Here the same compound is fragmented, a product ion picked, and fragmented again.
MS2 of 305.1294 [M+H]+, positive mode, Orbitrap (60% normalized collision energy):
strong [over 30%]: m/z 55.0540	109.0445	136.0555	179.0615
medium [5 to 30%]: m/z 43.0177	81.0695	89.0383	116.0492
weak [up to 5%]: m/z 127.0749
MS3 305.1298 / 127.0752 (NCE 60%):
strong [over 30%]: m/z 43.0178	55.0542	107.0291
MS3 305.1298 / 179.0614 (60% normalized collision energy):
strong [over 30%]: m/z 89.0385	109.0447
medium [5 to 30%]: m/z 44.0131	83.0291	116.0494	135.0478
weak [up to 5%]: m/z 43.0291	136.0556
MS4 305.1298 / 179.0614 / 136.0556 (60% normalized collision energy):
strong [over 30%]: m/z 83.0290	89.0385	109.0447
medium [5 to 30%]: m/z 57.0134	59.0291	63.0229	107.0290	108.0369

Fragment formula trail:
C16H18FN2O3+, minus C9H7FN2O gives C7H11O2+
C16H18FN2O3+, minus C7H10O2 gives C9H8FN2O+, minus CHNO gives C8H7FN+
Predicted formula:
C16H17FN2O3
In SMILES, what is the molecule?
CC1CC(C(=O)Nc2nc(-c3ccccc3F)co2)CCO1
